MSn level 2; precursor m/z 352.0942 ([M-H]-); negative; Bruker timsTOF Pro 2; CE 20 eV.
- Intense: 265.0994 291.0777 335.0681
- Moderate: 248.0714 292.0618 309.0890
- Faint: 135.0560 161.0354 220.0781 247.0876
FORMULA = C18H15N3O5
SMILES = NC(=O)NC(=O)c1cccc(NC(=O)C2Cc3ccccc3C(=O)O2)c1
NAME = N-{3-[(carbamoylamino)carbonyl]phenyl}-1-oxo-3,4-dihydro-1H-2-benzopyran-3-carboxamide
